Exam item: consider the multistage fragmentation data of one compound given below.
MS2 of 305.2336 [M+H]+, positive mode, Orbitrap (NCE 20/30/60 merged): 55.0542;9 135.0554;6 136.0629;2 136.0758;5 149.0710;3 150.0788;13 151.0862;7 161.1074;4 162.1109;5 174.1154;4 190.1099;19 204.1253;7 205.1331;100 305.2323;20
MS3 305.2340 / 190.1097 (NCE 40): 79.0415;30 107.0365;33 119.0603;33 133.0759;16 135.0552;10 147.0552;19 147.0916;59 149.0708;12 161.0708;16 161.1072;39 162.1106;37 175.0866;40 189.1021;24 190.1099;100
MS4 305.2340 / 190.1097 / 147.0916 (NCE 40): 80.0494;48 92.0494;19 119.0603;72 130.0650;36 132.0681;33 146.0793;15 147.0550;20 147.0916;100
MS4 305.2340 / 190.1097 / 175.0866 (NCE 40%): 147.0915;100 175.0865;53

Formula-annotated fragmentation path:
C17H29N4O+, minus C6H15N2 gives C11H14N2O+, minus C2H3O gives C9H11N2+
C17H29N4O+, minus C6H15N2 gives C11H14N2O+, minus CH3 gives C10H11N2O+
1. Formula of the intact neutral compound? C17H28N4O
2. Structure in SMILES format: COc1cc(N2CCC(N3CCN(C)CC3)CC2)ccc1N
